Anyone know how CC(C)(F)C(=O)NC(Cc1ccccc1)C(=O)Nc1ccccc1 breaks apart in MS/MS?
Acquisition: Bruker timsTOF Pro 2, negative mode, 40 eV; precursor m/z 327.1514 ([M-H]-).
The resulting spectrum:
84.0458 311
92.0508 451
103.0556 266
104.0518 142
116.0507 35
118.0302 50
144.0455 31
147.0565 144
194.0974 66
214.0871 48
216.0902 22
222.0923 999
Ion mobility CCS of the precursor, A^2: 178.9
